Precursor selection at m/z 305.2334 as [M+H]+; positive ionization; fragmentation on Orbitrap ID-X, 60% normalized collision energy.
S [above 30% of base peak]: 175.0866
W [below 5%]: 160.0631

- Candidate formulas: C17H28N4O (-0.6 ppm), C17H36S2 (+0.9 ppm), C16H32O5 (+3.8 ppm), C14H29FN4O2 (-4.4 ppm), C10H25FN10 (+4.5 ppm)
- Elemental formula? C17H28N4O
- What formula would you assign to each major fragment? 175.0866 C10H11N2O+
- Chemical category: Organoheterocyclic compounds > Benzimidazoles
- Suggested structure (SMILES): CCN(CC)CCCNCc1ccc2c(c1)n(C)c(=O)n2C
